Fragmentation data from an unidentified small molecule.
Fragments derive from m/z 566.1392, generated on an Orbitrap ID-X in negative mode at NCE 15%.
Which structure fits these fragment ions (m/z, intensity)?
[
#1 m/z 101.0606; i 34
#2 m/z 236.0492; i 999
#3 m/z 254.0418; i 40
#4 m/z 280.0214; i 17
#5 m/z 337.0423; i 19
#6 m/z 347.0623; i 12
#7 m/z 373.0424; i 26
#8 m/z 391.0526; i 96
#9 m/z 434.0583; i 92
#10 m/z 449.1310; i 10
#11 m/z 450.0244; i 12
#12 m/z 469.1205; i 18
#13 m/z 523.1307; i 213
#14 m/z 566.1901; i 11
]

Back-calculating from [M-H]-, 566.1392 + 1.0073 yields a neutral mass of 567.1465 Da.
Of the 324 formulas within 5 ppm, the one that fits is C23H29N5O8S2 (+1.3 ppm, RDBE 12).
Product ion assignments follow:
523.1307 C22H27N4O7S2-, loss of isocyanic acid (CHNO)
434.0583 C17H16N5O5S2-, loss of C6H12O3
101.0606 C5H9O2-, loss of C18H19N5O6S2
Which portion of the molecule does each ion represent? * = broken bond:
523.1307 *OCC1=C(C(=O)OCOC(=O)C(C)(C)C)N2C(=O)C(NC(=O)C(=CCC)c3csc(N)n3)C2SC1
434.0583 *C(=O)C1=C(COC(N)=O)CSC2C(NC(=O)C(=CCC)c3csc(N)n3)C(=O)N12
101.0606 *OC(=O)C(C)(C)C
Identified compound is Cefcapene pivoxil; C23H29N5O8S2; CCC=C(C(=O)NC1C(=O)N2C(C(=O)OCOC(=O)C(C)(C)C)=C(COC(N)=O)CSC12)c1csc(N)n1
Which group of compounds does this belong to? Beta lactams
